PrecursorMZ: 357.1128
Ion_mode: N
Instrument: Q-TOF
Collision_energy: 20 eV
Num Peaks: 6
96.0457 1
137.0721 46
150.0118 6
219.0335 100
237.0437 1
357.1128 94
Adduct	[M-H]-
Candidate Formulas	C18H19ClN4O2 (+1.2 ppm), C12H19F4N4O2P (+5.3 ppm), C10H24Cl2N8S (-5.8 ppm); 94 CHNOPSFCl formulas within 10 ppm
Formula	C18H19ClN4O2
Smiles	Cc1n[nH]c(C)c1C1COCCN1C(=O)c1[nH]c2ccccc2c1Cl
